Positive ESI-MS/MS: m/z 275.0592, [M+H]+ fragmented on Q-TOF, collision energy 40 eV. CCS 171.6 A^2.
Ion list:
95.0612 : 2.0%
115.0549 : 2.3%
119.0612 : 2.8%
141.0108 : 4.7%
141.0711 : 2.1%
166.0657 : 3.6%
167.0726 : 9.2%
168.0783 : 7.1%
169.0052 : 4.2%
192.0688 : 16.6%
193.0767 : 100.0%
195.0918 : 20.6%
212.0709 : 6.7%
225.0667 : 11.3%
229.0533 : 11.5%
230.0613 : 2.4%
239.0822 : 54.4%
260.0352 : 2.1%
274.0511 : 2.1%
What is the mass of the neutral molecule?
274.0509
Any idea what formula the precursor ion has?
C14H12ClN2O2+
Fragmentation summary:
239.0822 C14H11N2O2+; 229.0533 C13H10ClN2+; 225.0667 C13H9N2O2+; 195.0918 C13H11N2+; 193.0767 C13H9N2+; 192.0688 C13H8N2+; 141.0108 C7H6ClO+
Annotate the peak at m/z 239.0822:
C14H11N2O2+
Name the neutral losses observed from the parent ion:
ClH (hydrogen chloride) to 239.0822, CH2O2 (formic acid (or H2O + CO)) to 229.0533
Neutral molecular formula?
C14H11ClN2O2
Unsaturation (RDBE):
10
What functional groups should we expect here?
carboxylic acid, benzene ring, aryl chloride
Write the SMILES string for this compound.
CC(=Cc1ccc(C(=O)O)cc1Cl)c1cnccn1
